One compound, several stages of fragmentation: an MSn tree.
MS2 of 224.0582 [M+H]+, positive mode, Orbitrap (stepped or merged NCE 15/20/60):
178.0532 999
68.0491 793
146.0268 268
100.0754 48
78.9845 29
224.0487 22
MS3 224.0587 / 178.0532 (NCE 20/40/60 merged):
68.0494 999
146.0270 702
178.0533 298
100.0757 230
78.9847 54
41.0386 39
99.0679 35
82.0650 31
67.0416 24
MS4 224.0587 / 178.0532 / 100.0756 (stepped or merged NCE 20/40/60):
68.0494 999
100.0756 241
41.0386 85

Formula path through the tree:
C7H14NO5S+, minus CH2O2 gives C6H12NO3S+, minus CH2O2S gives C5H10NO+
1. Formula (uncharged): C7H13NO5S
2. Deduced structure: COC1CC(C(=O)O)N(S(C)(=O)=O)C1
